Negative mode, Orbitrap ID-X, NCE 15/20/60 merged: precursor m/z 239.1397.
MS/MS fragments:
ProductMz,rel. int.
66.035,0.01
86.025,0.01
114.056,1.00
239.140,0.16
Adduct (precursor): [M-H]-
What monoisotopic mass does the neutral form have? 240.1474
Which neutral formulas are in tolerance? C10H22F2N2S (-0.8 ppm), C12H20N2O3 (-1.7 ppm), C7H21ClN6O (+1.8 ppm), C6H21N6O2P (+2.6 ppm)
Empirical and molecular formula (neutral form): C12H20N2O3
Report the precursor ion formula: C12H19N2O3-
RDBE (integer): 4
Please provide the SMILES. O=C(O)C1CCCN1C(=O)NC1CCCCC1
